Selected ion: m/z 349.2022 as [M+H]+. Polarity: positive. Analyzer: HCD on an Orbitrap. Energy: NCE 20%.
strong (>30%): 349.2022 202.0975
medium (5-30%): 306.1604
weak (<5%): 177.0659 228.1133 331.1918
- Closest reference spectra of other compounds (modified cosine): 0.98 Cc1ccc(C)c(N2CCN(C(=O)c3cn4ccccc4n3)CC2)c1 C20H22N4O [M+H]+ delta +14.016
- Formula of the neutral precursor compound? C21H24N4O
- If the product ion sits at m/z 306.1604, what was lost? C2H5N
- What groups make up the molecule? amide, aniline nitrogen, benzene ring, pyridine, piperazine, imidazole
- Proposed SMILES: N1(c2cccc(C)c2C)CCN(C(=O)c2cn3ccc(C)cc3n2)CC1
